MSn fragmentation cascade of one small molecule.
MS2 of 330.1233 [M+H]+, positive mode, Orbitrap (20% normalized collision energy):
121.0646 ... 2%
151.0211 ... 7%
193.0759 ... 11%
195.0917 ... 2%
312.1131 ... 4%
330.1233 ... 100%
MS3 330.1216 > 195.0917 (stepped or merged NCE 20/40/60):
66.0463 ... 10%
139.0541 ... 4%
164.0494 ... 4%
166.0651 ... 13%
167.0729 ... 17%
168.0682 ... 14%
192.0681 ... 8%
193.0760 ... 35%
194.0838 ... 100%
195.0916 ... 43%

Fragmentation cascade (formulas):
C20H16N3O2+ -(C7H5NO2)-> C13H11N2+
Composition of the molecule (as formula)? C20H15N3O2. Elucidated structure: O=C(NNc1c2ccccc2nc2ccccc12)c1ccc(O)cc1. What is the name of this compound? N'-(acridin-9-yl)-4-hydroxybenzohydrazide.
